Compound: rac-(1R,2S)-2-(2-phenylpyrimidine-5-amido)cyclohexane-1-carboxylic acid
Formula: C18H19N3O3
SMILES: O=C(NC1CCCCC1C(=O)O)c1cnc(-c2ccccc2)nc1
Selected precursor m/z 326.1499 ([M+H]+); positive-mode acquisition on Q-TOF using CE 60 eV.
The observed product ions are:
77.0391[0.13]; 95.0245[0.25]; 104.0501[1.00]; 128.0507[0.25]; 130.0658[0.20]; 155.0614[0.34]; 156.0689[0.20]; 157.0769[0.40]; 182.0721[0.32]; 183.0561[0.20]
200.0830[0.16]; 226.0617[0.37]
